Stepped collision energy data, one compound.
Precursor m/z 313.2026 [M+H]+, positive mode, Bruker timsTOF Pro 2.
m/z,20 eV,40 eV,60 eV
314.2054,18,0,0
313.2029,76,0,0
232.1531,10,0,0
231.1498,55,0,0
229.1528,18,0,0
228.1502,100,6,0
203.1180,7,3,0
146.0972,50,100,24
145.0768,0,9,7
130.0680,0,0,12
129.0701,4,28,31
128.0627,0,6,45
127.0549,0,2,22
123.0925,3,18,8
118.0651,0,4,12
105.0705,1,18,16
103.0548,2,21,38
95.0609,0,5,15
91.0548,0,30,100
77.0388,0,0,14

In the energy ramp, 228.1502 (C14H18N3+) starts as the base peak and 91.0548 (C7H7+) ends as it.
Question: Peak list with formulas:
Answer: 231.1498 C14H19N2O+, 228.1502 C14H18N3+, 146.0972 C10H12N+, 129.0701 C10H9+, 128.0627 C10H8+, 127.0549 C10H7+, 123.0925 C7H11N2+, 118.0651 C8H8N+
Question: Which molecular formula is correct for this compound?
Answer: C18H24N4O
Question: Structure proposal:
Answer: Cc1cnn(CC(C)NC(C(=O)NC2CC2)c2ccccc2)c1
